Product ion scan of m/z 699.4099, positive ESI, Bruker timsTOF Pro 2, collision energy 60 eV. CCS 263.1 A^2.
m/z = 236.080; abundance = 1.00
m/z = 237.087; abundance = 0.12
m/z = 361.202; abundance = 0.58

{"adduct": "[2M+Na]+", "neutral_mass": "338.2107", "formula": "C20H26N4O", "fragments": "236.080 C12H11N3NaO+", "smiles": "O=C(NCc1nccn1Cc1ccccc1)N(C1CCCC1)C1CC1"}
